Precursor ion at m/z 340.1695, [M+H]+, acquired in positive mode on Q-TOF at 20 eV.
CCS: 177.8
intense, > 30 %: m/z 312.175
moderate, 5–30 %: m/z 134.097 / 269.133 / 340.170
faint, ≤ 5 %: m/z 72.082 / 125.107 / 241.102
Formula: C16H25N3O3S
Smiles: CCC1C(=O)NCCCN1S(=O)(=O)c1ccc(C)c(N(C)C)c1
